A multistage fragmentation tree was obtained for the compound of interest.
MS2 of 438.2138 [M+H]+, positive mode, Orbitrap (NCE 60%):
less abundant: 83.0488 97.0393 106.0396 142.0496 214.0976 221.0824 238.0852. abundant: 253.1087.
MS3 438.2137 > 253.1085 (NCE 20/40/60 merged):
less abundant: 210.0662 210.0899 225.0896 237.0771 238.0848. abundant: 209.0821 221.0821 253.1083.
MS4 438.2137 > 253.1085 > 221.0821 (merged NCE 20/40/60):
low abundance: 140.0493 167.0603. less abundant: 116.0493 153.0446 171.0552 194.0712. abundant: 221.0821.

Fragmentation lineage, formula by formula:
C23H28N5O4+ -(C9H15NO3)-> C14H13N4O+ -(CH4O)-> C13H9N4+
Formula: C23H27N5O4
Class: Azoles
Smiles: COc1ccc(-c2nc3cnccn3c2NCCC(=O)N2CCC3(CC2)OCCO3)cc1
Name: 1-{1,4-DIOXA-8-AZASPIRO[4.5]DECAN-8-YL}-3-{[2-(4-METHOXYPHENYL)IMIDAZO[1,2-A]PYRAZIN-3-YL]AMINO}PROPAN-1-ONE
